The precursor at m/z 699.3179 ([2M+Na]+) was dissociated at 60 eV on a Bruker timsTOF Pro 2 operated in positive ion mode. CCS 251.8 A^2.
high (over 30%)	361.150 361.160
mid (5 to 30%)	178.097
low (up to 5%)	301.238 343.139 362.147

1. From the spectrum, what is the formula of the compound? C20H22N2O3
2. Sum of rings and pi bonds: 11
3. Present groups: amide, alcohol, methoxy, benzene ring, indole
4. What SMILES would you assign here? OC(CNC(=O)Cc1c[nH]c2ccc(OC)cc12)Cc1ccccc1
